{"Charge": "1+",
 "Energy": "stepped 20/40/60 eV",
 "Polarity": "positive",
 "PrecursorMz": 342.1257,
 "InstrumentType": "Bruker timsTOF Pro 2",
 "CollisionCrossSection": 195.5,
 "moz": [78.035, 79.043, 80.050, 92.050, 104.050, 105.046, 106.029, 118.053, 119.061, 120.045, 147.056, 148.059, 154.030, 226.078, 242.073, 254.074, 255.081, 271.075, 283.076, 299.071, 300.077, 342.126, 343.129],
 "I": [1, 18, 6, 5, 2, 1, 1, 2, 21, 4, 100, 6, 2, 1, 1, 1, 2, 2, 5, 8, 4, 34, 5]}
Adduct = [M+H]+
Neutral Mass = 341.1176
Formula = C18H16FN3O3
Groups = amide; benzene ring; pyridine; aryl fluoride
Smiles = CCCOc1cc(F)ccc1NC(=O)c1cc(-c2ccncc2)on1
